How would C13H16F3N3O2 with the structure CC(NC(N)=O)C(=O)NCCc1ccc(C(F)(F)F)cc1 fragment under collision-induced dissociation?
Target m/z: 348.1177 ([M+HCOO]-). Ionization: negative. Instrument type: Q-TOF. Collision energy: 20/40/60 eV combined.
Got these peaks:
87.056, 6% C3H7N2O-
130.062, 11% C4H8N3O2-
159.043, 72% C8H6F3-
259.107, 100% C12H14F3N2O-
302.112, 23% C13H15F3N3O2-
